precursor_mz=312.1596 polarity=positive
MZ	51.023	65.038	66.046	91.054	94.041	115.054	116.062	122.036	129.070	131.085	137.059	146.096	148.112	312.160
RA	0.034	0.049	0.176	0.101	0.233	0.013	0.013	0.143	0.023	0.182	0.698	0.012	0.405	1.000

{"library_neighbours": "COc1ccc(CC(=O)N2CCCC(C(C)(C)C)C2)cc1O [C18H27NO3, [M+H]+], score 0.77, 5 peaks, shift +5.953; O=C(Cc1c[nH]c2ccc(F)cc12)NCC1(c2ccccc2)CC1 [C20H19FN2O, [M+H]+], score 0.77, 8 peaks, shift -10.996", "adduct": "[M+H]+", "candidate_formulas": "C19H21NO3 (+0.6 ppm), C9H19F2N7O3 (+1.9 ppm), C13H22N5O2P (+3.9 ppm), C14H21F4NO2 (+4.8 ppm); 15 CHNOPSFCl formulas within 5 ppm", "formula": "C19H21NO3", "diagnostic_ions": "91.054 = benzyl/tropylium", "rdbe": "10", "smiles": "COc1cc(CC(=O)N2CCC(c3ccccc3)C2)ccc1O", "instrument": "Orbitrap ID-X, MSn scans merged into one pseudo-MS2", "collision_energy": "merged NCE 20/40/45/60"}
